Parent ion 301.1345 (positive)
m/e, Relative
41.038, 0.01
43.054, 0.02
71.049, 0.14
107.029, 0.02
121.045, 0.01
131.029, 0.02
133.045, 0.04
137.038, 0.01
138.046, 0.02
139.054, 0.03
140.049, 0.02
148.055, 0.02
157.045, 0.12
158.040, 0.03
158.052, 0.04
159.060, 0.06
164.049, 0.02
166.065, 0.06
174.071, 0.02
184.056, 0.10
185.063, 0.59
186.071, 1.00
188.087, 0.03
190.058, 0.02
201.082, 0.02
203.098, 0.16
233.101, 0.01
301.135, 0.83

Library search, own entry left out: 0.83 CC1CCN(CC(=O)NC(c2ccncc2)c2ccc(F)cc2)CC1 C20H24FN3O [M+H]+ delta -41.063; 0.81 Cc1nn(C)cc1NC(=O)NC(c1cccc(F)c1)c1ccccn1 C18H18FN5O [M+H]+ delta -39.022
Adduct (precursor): [M+H]+
Composition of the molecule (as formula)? C17H17FN2O2
Major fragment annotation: 203.098 C12H12FN2+, 186.071 C12H9FN+, 185.063 C12H8FN+
Q: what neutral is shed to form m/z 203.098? C5H6O2
Output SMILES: O=C(NCc1cccnc1-c1ccc(F)cc1)C1CCCO1
What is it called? N-{[2-(4-FLUOROPHENYL)PYRIDIN-3-YL]METHYL}OXOLANE-2-CARBOXAMIDE
MS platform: Orbitrap ID-X, MSn scans merged into one pseudo-MS2
CE: NCE 20/40/45/60 merged
